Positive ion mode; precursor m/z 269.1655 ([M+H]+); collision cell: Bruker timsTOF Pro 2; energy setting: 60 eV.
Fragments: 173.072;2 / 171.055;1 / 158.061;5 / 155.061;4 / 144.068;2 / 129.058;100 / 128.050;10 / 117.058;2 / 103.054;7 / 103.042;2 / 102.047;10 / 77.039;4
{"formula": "C17H20N2O", "smiles": "CC(C)(CNC(=O)c1cccc2ncccc12)C1CC1"}
